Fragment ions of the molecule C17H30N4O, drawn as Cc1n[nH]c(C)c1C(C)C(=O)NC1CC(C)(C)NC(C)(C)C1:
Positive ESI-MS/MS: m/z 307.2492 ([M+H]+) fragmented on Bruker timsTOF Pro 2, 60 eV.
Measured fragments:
S (above 30% of base peak) | 123.093 [C7H11N2+]
M (5-30%) | 81.070 [C6H9+], 82.066 [C5H8N+], 84.081 [C5H10N+]
W (below 5%) | 79.055 [C6H7+]
CCS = 177.1
